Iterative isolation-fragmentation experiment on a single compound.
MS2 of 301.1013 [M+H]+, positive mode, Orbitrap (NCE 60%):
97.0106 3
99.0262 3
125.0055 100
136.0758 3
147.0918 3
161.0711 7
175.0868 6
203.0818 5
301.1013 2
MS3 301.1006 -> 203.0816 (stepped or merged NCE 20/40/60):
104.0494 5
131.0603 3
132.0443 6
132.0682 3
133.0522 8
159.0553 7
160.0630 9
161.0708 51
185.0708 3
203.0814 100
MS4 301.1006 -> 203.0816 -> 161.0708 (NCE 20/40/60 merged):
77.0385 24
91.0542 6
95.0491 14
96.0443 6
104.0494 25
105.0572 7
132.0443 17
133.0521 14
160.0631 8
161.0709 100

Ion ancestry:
C16H17N2O2S+ -(C5H6S)-> C11H11N2O2+ -(C2H2O)-> C9H9N2O+
Q: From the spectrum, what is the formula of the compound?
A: C16H16N2O2S
Q: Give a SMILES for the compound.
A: Cc1ccsc1C(=O)Nc1ccc2c(c1)CCC(=O)N2C
